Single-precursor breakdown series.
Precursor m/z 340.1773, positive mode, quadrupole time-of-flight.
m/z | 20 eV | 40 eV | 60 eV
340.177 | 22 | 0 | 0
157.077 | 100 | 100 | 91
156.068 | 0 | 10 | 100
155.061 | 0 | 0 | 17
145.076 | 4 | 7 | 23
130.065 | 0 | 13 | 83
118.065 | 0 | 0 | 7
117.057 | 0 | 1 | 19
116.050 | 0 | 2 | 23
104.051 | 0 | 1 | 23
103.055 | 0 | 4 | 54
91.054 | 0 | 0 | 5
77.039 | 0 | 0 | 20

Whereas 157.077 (C10H9N2+) is the most intense fragment under gentle conditions, 156.068 (C10H8N2+) prevails under harsh ones.
1. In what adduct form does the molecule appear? [M+H]+
2. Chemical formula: C18H21N5O2
3. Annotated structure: Cn1cc(OC2COCC2NCc2nccn2-c2ccccc2)cn1
